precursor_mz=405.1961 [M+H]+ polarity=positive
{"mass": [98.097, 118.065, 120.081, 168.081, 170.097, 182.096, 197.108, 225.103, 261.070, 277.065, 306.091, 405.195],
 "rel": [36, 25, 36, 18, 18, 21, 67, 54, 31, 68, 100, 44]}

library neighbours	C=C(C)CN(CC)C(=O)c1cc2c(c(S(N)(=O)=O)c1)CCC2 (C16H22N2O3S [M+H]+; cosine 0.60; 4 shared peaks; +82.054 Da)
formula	C20H28N4O3S
groups	amide, tertiary amine, sulfonamide, benzene ring, piperidine
smiles	c1(CN2CCC(C)CC2)cccc(CNS(=O)(=O)c2cc(C(N)=O)n(C)c2)c1
name	1-methyl-4-[({3-[(4-methylpiperidin-1-yl)methyl]phenyl}methyl)sulfamoyl]-1H-pyrrole-2-carboxamide
instrument	Bruker timsTOF Pro 2
collision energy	40 eV
ccs	192.4
